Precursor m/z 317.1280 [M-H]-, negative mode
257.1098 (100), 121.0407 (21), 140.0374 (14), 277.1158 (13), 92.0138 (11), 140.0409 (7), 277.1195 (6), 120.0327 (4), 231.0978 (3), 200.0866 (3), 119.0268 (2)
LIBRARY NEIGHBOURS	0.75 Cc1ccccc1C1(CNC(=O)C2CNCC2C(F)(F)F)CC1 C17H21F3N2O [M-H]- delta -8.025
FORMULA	C15H18F4N2O
FRAGMENTS	277.1158 C15H15F2N2O-; 257.1098 C15H14FN2O-; 140.0409 C6H5FN2O-; 92.0138 C5H2NO-
GROUPS	amide, secondary amine, benzene ring, pyrrolidine, trifluoromethyl, aryl fluoride
SMILES	Cc1cc(F)ccc1CCNC(=O)C1CNCC1C(F)(F)F
INSTRUMENT	Bruker timsTOF Pro 2
COLLISION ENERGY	stepped 20/40/60 eV
CCS	170.6
